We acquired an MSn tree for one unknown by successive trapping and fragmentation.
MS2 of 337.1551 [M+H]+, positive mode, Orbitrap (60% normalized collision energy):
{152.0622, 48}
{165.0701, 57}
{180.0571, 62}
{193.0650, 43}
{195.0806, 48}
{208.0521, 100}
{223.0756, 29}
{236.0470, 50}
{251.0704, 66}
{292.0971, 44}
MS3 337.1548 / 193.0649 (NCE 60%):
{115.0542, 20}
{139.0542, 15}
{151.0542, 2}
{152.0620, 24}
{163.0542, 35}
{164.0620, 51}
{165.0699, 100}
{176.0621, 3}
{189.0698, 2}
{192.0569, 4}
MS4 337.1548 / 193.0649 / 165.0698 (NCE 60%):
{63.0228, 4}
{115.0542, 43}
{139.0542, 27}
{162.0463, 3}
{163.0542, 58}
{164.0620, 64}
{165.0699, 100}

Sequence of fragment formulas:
C20H21N2O3+, minus C6H12N2O2 gives C14H9O+, minus CO gives C13H9+
Question: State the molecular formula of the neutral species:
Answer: C20H20N2O3
Question: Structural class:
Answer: Organic oxygen compounds > Organooxygen compounds > Carbonyl compounds
Question: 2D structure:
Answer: COc1ccc2occ(C(=O)c3ccc(N=C(C)N(C)C)cc3)c2c1
